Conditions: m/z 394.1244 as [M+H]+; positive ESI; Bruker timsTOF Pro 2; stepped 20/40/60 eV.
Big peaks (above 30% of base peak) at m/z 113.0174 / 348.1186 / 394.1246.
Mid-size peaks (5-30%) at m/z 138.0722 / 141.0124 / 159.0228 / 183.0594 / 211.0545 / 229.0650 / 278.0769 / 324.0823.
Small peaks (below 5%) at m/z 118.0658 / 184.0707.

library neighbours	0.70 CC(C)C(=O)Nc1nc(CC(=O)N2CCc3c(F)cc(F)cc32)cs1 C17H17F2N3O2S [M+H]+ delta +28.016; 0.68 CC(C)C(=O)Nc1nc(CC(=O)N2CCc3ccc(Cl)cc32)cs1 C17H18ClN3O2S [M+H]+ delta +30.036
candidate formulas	C18H20FN3O4S (+3.2 ppm), C15H22ClF2N5OS (-7.7 ppm), C15H28Cl2F2NO2P (-8.0 ppm), C16H20FN7S2 (-8.8 ppm), C12H25ClFN3O6S (+8.8 ppm); 140 CHNOPSFCl formulas within 10 ppm
formula	C18H20FN3O4S
fragments	348.1186 C17H19FN3O2S+, 324.0823 C14H15FN3O3S+, 278.0769 C13H13FN3OS+, 138.0722 C8H9FN+
rdbe	10
groups	carboxylic acid, amide, benzene ring, thiazole, aryl fluoride
smiles	CC(C)C(=O)Nc1nc(CC(=O)NC(Cc2ccc(F)cc2)C(=O)O)cs1
